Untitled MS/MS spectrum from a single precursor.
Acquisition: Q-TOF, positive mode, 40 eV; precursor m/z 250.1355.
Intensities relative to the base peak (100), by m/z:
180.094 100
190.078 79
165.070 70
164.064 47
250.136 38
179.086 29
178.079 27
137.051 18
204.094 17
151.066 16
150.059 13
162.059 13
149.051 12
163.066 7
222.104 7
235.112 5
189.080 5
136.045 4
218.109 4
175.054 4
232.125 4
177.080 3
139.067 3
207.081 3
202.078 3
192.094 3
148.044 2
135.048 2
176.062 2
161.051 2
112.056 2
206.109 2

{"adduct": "[M+H]+", "neutral_mass": "249.1277", "precursor_ion": "C13H17FN3O+", "fragments": "190.078 C10H9FN3+, 180.094 C9H11FN3+, 164.064 C8H7FN3+", "formula": "C13H16FN3O", "rdbe": "7", "groups": "aniline nitrogen; benzene ring; imidazole; aryl fluoride", "smiles": "CN(c1nc2ccc(F)cc2n1C)C1CCOC1"}
